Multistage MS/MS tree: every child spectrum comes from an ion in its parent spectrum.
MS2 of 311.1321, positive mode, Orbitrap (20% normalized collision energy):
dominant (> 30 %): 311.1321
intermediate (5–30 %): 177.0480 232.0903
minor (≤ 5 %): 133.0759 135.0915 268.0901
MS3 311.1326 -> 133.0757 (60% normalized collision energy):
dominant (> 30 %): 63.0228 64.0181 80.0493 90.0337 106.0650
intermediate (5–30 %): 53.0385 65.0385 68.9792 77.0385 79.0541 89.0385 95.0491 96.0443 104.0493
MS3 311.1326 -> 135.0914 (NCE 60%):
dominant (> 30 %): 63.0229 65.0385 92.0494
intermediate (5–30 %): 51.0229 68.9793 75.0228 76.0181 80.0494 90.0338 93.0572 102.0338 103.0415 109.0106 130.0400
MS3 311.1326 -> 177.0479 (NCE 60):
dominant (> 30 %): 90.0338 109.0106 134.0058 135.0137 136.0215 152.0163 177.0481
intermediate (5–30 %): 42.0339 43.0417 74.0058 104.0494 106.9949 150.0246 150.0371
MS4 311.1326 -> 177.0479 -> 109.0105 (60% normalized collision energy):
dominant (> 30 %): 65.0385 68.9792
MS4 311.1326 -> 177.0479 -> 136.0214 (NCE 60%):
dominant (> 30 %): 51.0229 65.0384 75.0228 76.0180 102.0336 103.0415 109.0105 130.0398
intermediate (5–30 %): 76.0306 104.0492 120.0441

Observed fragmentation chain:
C17H19N4S+ -(C9H10N2S)-> C8H9N2+
C17H19N4S+ -(C9H8N2S)-> C8H11N2+
C17H19N4S+ -(C8H10N2)-> C9H9N2S+ -(C2H3N)-> C7H6NS+
{"adduct": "[M+H]+", "formula": "C17H18N4S", "smiles": "N1(c2nsc3ccccc23)CCN(Cc2ccncc2)CC1"}
